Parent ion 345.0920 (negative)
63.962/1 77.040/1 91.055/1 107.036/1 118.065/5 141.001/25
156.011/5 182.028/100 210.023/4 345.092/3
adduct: [M-H]-
candidate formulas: C11H24Cl2N4O2S (-1.2 ppm), C17H18N2O4S (+1.6 ppm), C16H21Cl2FN2O (-6.4 ppm), C15H17F3N2O2S (+8.6 ppm); 94 CHNOPSFCl formulas within 10 ppm
formula: C17H18N2O4S
precursor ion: C17H17N2O4S-
rdbe: 10
smiles: COc1ccccc1N1CCC(NS(=O)(=O)c2ccccc2)C1=O
instrument: Bruker timsTOF Pro 2
collision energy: 40 eV
ccs: 181.0
